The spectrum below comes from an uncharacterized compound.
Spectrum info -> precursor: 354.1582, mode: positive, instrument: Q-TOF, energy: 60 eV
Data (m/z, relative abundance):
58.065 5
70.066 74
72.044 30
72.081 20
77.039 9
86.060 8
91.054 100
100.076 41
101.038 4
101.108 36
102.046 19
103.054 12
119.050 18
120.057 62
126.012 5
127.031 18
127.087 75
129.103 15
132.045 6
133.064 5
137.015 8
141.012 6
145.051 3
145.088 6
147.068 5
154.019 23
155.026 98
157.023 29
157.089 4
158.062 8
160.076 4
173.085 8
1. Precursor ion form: [M+H]+
2. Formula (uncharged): C17H24ClN3O3
3. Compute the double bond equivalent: 7
4. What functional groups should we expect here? lactam; urea; benzene ring; aryl chloride
5. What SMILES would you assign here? CCOc1ccc(Cl)cc1CCNC(=O)N1CCCN(C)C(=O)C1
